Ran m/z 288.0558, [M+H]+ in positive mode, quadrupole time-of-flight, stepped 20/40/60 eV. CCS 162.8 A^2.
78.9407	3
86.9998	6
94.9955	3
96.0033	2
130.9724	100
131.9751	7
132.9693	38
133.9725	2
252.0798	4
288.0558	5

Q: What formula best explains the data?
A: C11H14ClN3O2S
Q: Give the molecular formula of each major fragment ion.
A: 252.0798 C11H14N3O2S+, 130.9724 C5H4ClS+, 94.9955 C5H3S+
Q: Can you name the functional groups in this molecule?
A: amide, tertiary amine, pyrrolidine, thiophene, aryl chloride
Q: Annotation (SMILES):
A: NC(=O)C1CN(Cc2ccc(Cl)s2)CC1C(N)=O
